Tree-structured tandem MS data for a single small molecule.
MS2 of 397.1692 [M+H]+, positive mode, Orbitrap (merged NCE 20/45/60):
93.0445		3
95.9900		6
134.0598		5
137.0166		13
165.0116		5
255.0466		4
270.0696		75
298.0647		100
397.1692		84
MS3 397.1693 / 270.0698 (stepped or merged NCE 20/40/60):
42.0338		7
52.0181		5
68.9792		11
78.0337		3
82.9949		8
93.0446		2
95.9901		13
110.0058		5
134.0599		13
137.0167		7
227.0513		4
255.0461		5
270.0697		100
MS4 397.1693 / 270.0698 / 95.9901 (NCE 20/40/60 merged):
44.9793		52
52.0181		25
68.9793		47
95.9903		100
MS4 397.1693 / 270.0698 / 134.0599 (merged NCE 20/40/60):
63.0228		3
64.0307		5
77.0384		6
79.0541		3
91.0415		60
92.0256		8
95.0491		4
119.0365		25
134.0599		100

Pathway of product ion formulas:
C21H25N4O2S+, minus C7H13NO gives C14H12N3OS+
- Formula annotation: C21H24N4O2S
- Identify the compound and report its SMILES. COc1ccc(-c2nc(C)c3c(N)c(C(=O)NC4CCCCC4)sc3n2)cc1
